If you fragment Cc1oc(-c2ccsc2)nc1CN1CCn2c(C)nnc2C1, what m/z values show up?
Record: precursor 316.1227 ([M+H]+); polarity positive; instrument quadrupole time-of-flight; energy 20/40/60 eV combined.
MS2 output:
{"peak_list": [[178.0328,100],[110.0064,98],[139.0983,77],[316.1232,70],[138.0904,22],[137.0828,12],[123.0670,4],[110.0717,4],[96.0560,4],[111.0792,2],[69.0337,2],[82.9949,2]]}
CCS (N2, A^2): 167.3
